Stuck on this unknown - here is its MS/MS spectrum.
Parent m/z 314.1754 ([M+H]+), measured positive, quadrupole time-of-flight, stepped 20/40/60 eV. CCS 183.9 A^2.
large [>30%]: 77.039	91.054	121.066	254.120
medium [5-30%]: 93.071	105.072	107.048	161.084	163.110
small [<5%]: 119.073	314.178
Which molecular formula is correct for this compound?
C19H23NO3
Proposed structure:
c1cc(CNC(=O)COc2ccccc2)ccc1COC(C)C
